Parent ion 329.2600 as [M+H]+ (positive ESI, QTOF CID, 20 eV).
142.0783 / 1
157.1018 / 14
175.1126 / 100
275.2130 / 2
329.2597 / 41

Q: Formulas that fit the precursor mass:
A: C20H37ClO (-1.7 ppm), C21H32N2O (+3.8 ppm), C18H36N2OS (-6.4 ppm), C16H32F4N2 (+7.8 ppm), C14H29FN8 (+8.5 ppm); 8 CHNOPSFCl formulas within 10 ppm
Q: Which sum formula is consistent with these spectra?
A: C21H32N2O
Q: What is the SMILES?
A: CCC(C)(C)c1ccccc1C(=O)N1CCC(NCC2CC2)CC1
